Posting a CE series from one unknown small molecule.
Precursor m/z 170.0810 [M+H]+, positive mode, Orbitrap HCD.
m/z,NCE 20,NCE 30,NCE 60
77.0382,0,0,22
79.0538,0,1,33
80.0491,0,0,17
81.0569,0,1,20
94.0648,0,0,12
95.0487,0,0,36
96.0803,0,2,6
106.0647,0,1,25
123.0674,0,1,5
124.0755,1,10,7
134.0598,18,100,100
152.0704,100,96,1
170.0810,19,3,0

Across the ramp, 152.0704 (C8H10NO2+) is the base peak at the low end and 134.0598 (C8H8NO+) at the high end.
FRAGMENTS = 152.0704 C8H10NO2+; 134.0598 C8H8NO+; 106.0647 C7H8N+; 94.0648 C6H8N+; 81.0569 C5H7N+; 80.0491 C5H6N+
FORMULA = C8H11NO3
CLASS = Pyridoxines
NP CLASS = Alkaloids; Nicotinic acid alkaloids
NAME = pyridoxine
SMILES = C(O)c1cnc(C)c(O)c1CO
REPORTED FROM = Homo sapiens, Escherichia coli
